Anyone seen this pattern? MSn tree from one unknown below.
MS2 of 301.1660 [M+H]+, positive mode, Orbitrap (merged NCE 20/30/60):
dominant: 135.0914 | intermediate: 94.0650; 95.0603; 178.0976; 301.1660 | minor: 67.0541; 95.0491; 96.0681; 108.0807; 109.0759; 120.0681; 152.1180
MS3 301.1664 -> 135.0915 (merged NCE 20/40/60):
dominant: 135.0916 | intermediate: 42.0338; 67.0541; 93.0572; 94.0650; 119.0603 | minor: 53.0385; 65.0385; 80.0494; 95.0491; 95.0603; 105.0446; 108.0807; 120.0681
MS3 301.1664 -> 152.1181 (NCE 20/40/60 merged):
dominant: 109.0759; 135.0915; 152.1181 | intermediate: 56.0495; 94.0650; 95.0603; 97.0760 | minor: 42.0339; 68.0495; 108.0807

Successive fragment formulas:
C16H21N4O2+ -(C8H10N2O2)-> C8H11N2+
C16H21N4O2+ -(C8H7NO2)-> C8H14N3+
Elemental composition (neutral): C16H20N4O2
Write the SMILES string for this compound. COc1cccc(NC(=O)NC2CCCc3nn(C)cc32)c1
